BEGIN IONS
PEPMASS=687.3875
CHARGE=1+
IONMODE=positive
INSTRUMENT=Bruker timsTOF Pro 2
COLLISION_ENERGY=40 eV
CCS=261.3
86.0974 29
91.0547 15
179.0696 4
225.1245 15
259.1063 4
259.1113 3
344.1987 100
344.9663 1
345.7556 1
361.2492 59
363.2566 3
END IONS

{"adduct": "[2M+H]+", "formula": "C19H25N3O3", "smiles": "O=C(NCC(=O)N1CCCCC1)C1CC(=O)N(Cc2ccccc2)C1"}
